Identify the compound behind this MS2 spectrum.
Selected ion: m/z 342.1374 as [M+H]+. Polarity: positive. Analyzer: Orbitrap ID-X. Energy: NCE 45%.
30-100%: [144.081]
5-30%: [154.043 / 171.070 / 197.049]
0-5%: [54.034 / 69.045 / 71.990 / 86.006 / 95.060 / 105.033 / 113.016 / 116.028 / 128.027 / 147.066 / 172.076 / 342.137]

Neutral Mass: 341.1310
Fragments: 197.049 C7H9N4OS+, 154.043 C6H8N3S+, 144.081 C10H10N+
Formula: C17H19N5OS
Smiles: Cc1nnc(N2CC(NC(=O)Cc3cn(C)c4ccccc34)C2)s1
